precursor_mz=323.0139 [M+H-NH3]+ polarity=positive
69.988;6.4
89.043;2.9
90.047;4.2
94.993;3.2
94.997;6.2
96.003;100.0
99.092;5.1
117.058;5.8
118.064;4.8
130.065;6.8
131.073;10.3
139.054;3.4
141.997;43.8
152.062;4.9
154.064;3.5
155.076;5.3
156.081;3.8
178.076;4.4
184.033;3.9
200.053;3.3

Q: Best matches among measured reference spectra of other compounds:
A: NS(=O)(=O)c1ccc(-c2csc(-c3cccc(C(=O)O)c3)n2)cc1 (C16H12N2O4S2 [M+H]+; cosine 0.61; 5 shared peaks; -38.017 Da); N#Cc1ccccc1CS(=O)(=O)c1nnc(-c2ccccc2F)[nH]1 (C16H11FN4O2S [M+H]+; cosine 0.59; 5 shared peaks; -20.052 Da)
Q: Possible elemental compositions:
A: C16H10ClN5S (-4.0 ppm), C13H13N3O4S2 (-4.6 ppm), C11H14ClNO9 (-7.5 ppm), C17H10FN3S2 (+9.3 ppm); 105 CHNOPSFCl formulas within 10 ppm
Q: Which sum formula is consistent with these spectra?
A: C13H13N3O4S2
Q: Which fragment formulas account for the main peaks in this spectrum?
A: 141.997 C5H4NO2S+, 131.073 C9H9N+, 130.065 C9H8N+, 117.058 C8H7N+, 96.003 C5H4S+
Q: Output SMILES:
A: NS(=O)(=O)c1ccc2c(c1)CCN2Cc1csc([N+](=O)[O-])c1
Q: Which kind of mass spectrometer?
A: Bruker timsTOF Pro 2
Q: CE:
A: 60 eV
Q: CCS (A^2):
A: 171.5
